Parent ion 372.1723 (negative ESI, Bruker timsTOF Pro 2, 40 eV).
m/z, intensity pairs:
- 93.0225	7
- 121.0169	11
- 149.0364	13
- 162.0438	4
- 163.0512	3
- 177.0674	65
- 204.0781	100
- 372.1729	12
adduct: [M-H]-
formula: C23H23N3O2
smiles: O=C(c1ccc(O)nc1)N1CCN(C(c2ccccc2)c2ccccc2)CC1
name: 5-[4-(diphenylmethyl)piperazine-1-carbonyl]pyridin-2-ol
